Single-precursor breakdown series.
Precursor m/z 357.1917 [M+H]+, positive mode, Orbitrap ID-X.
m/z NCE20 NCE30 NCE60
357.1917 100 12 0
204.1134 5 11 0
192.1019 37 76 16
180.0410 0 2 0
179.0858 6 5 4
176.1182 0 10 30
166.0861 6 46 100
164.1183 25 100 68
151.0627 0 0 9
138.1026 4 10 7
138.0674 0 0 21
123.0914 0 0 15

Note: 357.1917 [C19H25N4O3+] is the top peak at low CE, replaced by 166.0861 [C9H12NO2+] once the energy is high.
- Exercise: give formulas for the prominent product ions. 204.1134 C11H14N3O+, 192.1019 C11H14NO2+, 176.1182 C10H14N3+, 166.0861 C9H12NO2+, 164.1183 C9H14N3+, 138.0674 C8H10O2+
- Which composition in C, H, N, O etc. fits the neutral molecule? C19H24N4O3
- 2D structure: COc1cc(OC)cc(N2CCC(N(C)c3nc(C)cc(C)n3)C2=O)c1
